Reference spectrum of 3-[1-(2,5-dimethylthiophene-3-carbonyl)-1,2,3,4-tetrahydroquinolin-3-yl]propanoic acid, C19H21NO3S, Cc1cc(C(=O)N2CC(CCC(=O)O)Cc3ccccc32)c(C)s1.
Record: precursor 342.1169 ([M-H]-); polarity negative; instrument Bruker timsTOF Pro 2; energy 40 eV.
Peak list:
strong (>30%): 111.028
medium (5-30%): 156.081 158.097 160.113 186.092 298.128
weak (<5%): 130.066 204.103 264.139 270.097 280.117 324.106
Collision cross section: 183.4
